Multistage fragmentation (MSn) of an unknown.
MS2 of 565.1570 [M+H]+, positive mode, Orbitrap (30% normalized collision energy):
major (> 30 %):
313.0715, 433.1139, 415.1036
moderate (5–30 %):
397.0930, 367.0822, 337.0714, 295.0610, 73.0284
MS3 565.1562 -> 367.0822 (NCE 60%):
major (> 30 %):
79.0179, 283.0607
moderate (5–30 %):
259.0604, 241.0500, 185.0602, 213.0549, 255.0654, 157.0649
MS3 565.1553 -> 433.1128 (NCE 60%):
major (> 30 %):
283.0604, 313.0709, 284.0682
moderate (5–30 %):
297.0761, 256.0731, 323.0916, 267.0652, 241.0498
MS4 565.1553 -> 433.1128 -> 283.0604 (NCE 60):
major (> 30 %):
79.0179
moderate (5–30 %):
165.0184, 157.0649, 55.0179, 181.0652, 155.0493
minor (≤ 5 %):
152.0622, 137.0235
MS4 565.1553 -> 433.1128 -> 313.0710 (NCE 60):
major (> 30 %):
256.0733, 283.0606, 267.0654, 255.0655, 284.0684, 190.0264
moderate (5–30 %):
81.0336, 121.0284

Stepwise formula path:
C26H29O14+ -(C6H14O7)-> C20H15O7+
C26H29O14+ -(C5H8O4)-> C21H21O10+ -(C5H10O5)-> C16H11O5+
C26H29O14+ -(C5H8O4)-> C21H21O10+ -(C4H8O4)-> C17H13O6+
Formula: C26H28O14
Class: Isoflavonoids / Isoflavonoid C-glycosides
Smiles: O=c1c(-c2ccc(O)cc2)coc2c(C3OC(CO)C(O)C(OC4OCC(O)C(O)C4O)C3O)c(O)cc(O)c12
